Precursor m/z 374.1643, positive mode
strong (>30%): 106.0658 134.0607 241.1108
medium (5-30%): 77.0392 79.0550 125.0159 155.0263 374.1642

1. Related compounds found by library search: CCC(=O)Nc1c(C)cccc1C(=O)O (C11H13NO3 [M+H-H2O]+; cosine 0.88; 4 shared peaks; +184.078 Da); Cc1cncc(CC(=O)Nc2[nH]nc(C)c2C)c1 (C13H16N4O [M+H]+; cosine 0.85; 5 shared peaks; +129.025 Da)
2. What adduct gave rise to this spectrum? [M+H]+
3. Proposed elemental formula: C20H24ClN3O2
4. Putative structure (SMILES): COc1ccc(Cl)cc1CN1CCN(C(=O)c2cc[nH]c2C2CC2)CC1
5. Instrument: Bruker timsTOF Pro 2
6. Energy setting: 20/40/60 eV combined
7. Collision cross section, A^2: 194.7
